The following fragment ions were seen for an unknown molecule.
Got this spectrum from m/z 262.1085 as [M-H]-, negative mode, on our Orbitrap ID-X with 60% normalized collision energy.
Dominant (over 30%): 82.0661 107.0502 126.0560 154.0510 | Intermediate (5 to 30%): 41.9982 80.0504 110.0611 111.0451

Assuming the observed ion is [M-H]-, M is 262.1085 + 1.0073 = 263.1158 Da.
Searched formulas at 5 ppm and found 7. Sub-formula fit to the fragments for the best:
C14H17NO4 +0.1 ppm, 100%
C8H18N5O3P +4.0 ppm, 100%
C11H18FNO5 -4.3 ppm, 100%
Equal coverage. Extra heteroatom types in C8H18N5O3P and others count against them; C14H17NO4 stands (+0.1 ppm, RDBE 7).
Peak-by-peak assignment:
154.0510 C7H8NO3-, loss of C7H8O
126.0560 C6H8NO2-, loss of C8H8O2
110.0611 C6H8NO-, loss of C8H8O3
107.0502 C7H7O-, loss of C7H9NO3
82.0661 C5H8N-, loss of C9H8O4
80.0504 C5H6N-, loss of C9H10O4
41.9982 CNO-, loss of C13H16O3; cyanate
Identity: (S)-1-N-Cbz-Pipecolinic acid, C14H17NO4, structure O=C(O)C1CCCCN1C(=O)OCc1ccccc1.
